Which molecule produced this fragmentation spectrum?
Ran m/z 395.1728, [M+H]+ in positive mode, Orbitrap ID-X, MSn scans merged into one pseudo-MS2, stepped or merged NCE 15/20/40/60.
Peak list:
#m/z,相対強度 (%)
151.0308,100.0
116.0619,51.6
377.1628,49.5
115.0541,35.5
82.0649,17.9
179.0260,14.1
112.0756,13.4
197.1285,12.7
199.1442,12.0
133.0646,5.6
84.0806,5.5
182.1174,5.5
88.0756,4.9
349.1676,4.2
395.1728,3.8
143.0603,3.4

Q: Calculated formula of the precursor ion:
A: C20H28ClN2O4+
Q: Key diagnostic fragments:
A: 84.0806 = tetrahydropyridinium (piperidine type)
Q: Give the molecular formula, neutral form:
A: C20H27ClN2O4
Q: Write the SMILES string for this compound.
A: CCC(O)(C(=O)N1CCC(C(=O)N2CCOCC2)CC1)c1cccc(Cl)c1
